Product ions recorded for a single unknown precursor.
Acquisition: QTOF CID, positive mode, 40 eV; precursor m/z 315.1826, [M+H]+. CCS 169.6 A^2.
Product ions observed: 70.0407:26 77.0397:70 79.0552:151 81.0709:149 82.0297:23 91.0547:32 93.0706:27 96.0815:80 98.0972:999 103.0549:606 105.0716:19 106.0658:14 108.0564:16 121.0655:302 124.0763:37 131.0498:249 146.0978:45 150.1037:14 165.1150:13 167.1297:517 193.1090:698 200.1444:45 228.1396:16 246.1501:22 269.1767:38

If [M+H]+ is correct, the neutral compound is 315.1826 - 1.0073 = 314.1753 Da.
Accurate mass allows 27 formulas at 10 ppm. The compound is C17H22N4O2 (+3.3 ppm, 9 rings plus double bonds).
Assigned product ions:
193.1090 C9H13N4O+, loss of C8H10O
167.1297 C8H15N4+, loss of C9H8O2
131.0498 C9H7O+, loss of C8H16N4O
121.0655 C8H9O+, loss of C9H14N4O
103.0549 C8H7+, loss of C9H16N4O2
98.0972 C6H12N+, loss of C11H11N3O2
96.0815 C6H10N+, loss of C11H13N3O2
81.0709 C6H9+, loss of C11H14N4O2
79.0552 C6H7+, loss of C11H16N4O2
Identified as O=C(C(O)Cc1ccccc1)N1CCCC(Cn2cncn2)C1 (molecular formula C17H22N4O2).
